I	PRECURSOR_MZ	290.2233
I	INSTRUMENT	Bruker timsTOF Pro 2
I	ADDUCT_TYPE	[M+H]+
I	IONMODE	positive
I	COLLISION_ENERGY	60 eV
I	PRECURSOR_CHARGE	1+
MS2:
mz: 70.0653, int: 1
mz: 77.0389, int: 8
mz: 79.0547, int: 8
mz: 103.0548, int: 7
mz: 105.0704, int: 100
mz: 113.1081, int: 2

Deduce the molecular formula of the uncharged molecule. C17H27N3O
Best-matching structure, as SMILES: Cc1ccccc1CC(=O)NCCCN1CCN(C)CC1
